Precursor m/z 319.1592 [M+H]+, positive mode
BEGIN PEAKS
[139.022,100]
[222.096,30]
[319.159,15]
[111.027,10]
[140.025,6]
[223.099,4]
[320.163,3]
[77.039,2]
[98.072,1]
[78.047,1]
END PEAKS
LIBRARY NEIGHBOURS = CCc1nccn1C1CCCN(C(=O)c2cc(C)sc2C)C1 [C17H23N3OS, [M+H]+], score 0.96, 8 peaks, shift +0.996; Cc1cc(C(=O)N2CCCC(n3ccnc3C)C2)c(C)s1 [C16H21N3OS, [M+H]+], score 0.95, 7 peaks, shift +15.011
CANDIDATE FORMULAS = C16H22N4OS (+1.5 ppm), C13H20F6N2 (-3.6 ppm), C8H18F4N8O (-6.4 ppm); 33 CHNOPSFCl formulas within 10 ppm
FORMULA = C16H22N4OS
FRAGMENTS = 222.096 C12H16NOS+; 139.022 C7H7OS+; 111.027 C6H7S+
GROUPS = amide; piperidine; thiophene
SMILES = c1(C)nc(C)nn1C1CCCN(C(=O)c2cc(C)sc2C)C1
NAME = 3-(3,5-dimethyl-1H-1,2,4-triazol-1-yl)-1-(2,5-dimethylthiophene-3-carbonyl)piperidine
INSTRUMENT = Bruker timsTOF Pro 2
COLLISION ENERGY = 20/40/60 eV combined
CCS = 175.6
